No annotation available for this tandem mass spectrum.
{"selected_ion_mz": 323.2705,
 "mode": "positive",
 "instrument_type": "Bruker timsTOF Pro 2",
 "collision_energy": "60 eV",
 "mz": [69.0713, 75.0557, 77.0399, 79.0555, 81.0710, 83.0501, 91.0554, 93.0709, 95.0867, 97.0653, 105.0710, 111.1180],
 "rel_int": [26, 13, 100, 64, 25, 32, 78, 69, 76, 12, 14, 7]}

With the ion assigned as [M+H]+, the free molecule has mass 323.2705 - 1.0073 = 322.2632.
At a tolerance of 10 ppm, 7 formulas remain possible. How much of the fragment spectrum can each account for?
C12H34N8S +1.6 ppm, 9%
C19H34N2O2 +3.7 ppm, 100%
C14H32F2N6 -7.5 ppm, 9%
C24H34 -8.8 ppm, 89%
m/z 83.0501 unexplained by C24H34; explained by C19H34N2O2 as C5H7O+.
C19H34N2O2 was retained as the molecular formula: +3.7 ppm, RDBE 4, best fragment agreement.
Assigned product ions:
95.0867 C7H11+, loss of C12H24N2O2
93.0709 C7H9+, loss of C12H26N2O2
91.0554 C7H7+, loss of C12H28N2O2
79.0555 C6H7+, loss of C13H28N2O2
77.0399 C6H5+, loss of C13H30N2O2
Q: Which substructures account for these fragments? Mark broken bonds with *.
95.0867 *CC1CCC(*)CC1
93.0709 *CC1CCC(*)CC1
79.0555 *C1CCC(*)CC1
On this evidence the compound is 1-[cyclopropyl(oxan-4-yl)methyl]-3-(4-ethylcyclohexyl)-3-methylurea (C19H34N2O2), SMILES CCC1CCC(N(C)C(=O)NC(C2CCOCC2)C2CC2)CC1.
